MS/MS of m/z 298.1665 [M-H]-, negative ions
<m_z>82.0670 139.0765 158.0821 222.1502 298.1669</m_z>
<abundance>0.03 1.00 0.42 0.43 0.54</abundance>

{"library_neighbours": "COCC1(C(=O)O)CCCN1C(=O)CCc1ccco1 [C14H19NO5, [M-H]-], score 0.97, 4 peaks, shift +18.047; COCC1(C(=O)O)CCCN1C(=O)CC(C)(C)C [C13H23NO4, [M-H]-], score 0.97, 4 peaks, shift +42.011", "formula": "C15H25NO5", "rdbe": "4", "smiles": "COCC1(C(=O)O)CCCN1C(=O)CCC1CCOCC1", "instrument": "Bruker timsTOF Pro 2", "collision_energy": "20 eV", "ccs": "171.8"}
